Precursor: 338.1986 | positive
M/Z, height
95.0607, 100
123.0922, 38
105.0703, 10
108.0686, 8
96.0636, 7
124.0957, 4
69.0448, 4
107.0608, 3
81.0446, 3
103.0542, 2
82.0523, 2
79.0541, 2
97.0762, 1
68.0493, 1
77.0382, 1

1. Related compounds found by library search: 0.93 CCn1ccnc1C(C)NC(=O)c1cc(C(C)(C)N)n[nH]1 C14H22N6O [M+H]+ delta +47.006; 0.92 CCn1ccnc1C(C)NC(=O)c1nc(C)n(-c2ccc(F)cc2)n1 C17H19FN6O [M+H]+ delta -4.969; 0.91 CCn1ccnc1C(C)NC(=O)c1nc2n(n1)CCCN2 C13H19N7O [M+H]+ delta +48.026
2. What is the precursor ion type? [M+H]+
3. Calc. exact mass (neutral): 337.1903
4. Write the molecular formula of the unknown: C19H23N5O
5. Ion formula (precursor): C19H24N5O+
6. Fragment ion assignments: 123.0922 C7H11N2+, 105.0703 C8H9+, 95.0607 C5H7N2+
7. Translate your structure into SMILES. n1(CCc2ccccc2)ccc(C(=O)NC(C)c2nccn2CC)n1
8. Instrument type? Bruker timsTOF Pro 2
9. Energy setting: 60 eV
10. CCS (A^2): 185.5
